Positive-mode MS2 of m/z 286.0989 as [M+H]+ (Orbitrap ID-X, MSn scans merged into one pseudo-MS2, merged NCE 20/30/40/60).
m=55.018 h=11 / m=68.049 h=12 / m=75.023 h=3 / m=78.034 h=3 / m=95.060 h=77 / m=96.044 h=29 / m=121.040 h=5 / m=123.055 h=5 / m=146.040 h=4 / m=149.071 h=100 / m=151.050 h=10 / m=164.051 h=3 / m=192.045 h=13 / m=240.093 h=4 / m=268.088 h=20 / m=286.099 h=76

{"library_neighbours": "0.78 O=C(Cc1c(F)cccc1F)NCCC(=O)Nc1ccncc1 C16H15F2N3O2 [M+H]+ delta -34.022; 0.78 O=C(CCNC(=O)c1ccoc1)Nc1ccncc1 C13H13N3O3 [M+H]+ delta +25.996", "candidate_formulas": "C15H12FN3O2 (+0.9 ppm), C8H20N3O4PS (+1.4 ppm), C18H11N3O (+5.0 ppm); 16 CHNOPSFCl formulas within 5 ppm", "formula": "C15H12FN3O2", "fragments": "268.088 C15H11FN3O+, 192.045 C10H7FNO2+, 151.050 C7H7N2O2+, 149.071 C8H9N2O+, 123.055 C6H7N2O+, 121.040 C6H5N2O+, 95.060 C5H7N2+, 55.018 C3H3O+", "smiles": "Fc1ccc(C2=NOC(C(=O)Nc3cccnc3)C2)cc1"}
